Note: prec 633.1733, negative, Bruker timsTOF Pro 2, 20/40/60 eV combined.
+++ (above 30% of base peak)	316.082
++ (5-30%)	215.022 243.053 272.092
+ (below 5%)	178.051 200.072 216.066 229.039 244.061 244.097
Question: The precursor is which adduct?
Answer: [2M-H]-
Question: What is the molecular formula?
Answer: C16H15NO6
Question: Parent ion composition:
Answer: C32H29N2O12-
Question: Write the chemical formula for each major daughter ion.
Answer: 316.082 C16H14NO6-, 272.092 C15H14NO4-, 244.061 C13H10NO4-, 178.051 C9H8NO3-
Question: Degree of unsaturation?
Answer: 10
Question: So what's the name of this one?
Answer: 5-{[(2,3-dihydro-1,4-benzodioxin-6-yl)formamido]methyl}-2-methylfuran-3-carboxylic acid
Question: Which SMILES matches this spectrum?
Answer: Cc1oc(CNC(=O)c2ccc3c(c2)OCCO3)cc1C(=O)O
